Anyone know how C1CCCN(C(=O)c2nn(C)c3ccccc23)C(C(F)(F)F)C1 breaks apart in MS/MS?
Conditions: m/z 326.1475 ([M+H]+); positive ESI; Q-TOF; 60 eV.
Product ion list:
s (above 30% of base peak)	104.0507 159.0560
m (5-30%)	77.0398 131.0612
w (below 5%)	90.0347 129.0458
CCS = 167.2
